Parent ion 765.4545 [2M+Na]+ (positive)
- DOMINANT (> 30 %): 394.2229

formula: C20H29N5O2
instrument: Bruker timsTOF Pro 2
collision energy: 40 eV
ccs: 272.2
